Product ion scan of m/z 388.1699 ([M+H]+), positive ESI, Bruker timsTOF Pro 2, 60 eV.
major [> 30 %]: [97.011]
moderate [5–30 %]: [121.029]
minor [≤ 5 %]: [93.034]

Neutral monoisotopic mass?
387.1617
Possible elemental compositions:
C20H25N3O3S (+2.5 ppm), C18H27FNO5P (+4.0 ppm), C8H22F5N9OS (+9.8 ppm); 95 CHNOPSFCl formulas within 10 ppm
Empirical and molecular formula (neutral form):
C20H25N3O3S
Report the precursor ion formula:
C20H26N3O3S+
Assign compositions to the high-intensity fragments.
121.029 C7H5O2+; 97.011 C5H5S+
Neutral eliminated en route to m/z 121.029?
C13H21N3OS
Proposed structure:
NC(=O)COc1ccc(C(=O)NCC2CCN(Cc3cccs3)CC2)cc1
